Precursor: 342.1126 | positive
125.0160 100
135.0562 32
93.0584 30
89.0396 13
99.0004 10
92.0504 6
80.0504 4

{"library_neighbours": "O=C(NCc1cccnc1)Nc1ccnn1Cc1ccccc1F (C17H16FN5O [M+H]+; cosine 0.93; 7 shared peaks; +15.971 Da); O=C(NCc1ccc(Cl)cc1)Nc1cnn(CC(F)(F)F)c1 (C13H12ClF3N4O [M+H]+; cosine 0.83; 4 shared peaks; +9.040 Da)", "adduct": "[M+H]+", "candidate_formulas": "C9H14F3N7O4 (-1.8 ppm), C17H16ClN5O (+2.9 ppm), C13H22Cl2FN3O2 (-5.8 ppm), C10H21FN5O3PS (-9.8 ppm); 75 CHNOPSFCl formulas within 10 ppm", "formula": "C17H16ClN5O", "precursor_ion": "C17H17ClN5O+", "diagnostic_ions": "125.0160 = chlorobenzyl", "smiles": "O=C(NCc1cccnc1)Nc1cnn(Cc2ccc(Cl)cc2)c1", "instrument": "Bruker timsTOF Pro 2", "collision_energy": "60 eV", "ccs": "186.7"}
